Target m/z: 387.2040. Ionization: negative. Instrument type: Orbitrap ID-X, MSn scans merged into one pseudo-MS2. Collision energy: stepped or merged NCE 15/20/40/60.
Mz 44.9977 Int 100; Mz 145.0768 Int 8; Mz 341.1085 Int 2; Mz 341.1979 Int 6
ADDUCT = [M+HCOO]-
FORMULA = C19H26N4O2
FRAGMENTS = 341.1979 C19H25N4O2-, 145.0768 C9H9N2-
NEUTRAL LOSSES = CH2O2 (formic acid from the adduct) to 341.1979
RDBE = 9
GROUPS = amide, benzene ring, piperidine, imidazole
SMILES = CCc1nc2ccccc2n1C1CCN(C(=O)C(C)NC(C)=O)CC1
